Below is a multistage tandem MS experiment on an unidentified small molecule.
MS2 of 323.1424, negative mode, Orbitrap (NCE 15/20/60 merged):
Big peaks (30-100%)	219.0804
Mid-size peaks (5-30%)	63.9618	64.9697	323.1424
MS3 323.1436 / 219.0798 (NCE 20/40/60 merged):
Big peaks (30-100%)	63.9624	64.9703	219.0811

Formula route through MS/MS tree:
C16H23N2O3S-, minus C8H8 gives C8H15N2O3S-
ADDUCT: [M-H]-
FORMULA: C16H24N2O3S
SMILES: O=S(=O)(CCc1ccccc1)NC1CN(C2CCOCC2)C1
